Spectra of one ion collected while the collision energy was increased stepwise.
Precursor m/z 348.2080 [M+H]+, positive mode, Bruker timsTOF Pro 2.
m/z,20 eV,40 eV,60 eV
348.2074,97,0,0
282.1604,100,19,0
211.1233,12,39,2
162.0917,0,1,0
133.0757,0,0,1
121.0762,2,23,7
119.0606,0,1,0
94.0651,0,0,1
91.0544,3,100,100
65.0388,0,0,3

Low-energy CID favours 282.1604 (C17H20N3O+), whereas high-energy CID favours 91.0544 (C7H7+).
Determine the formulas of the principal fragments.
282.1604 C17H20N3O+; 211.1233 C14H15N2+; 121.0762 C7H9N2+; 91.0544 C7H7+
What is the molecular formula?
C22H25N3O
Deduced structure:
c1(Cn2ncc3c2CCCC3NC(=O)C2CC3C=CC2C3)ccccc1
